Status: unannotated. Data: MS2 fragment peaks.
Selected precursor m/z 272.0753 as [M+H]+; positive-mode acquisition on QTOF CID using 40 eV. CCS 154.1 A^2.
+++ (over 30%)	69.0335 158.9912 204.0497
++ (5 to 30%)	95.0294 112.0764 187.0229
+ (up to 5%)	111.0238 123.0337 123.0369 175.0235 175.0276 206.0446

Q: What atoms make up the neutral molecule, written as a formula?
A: C12H14FNO3S
Q: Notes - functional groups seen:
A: amide; benzene ring; aryl fluoride
Q: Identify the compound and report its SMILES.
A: O=C(NCCS(=O)(=O)c1ccccc1F)C1CC1
Q: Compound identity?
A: N-[2-(2-fluorobenzenesulfonyl)ethyl]cyclopropanecarboxamide
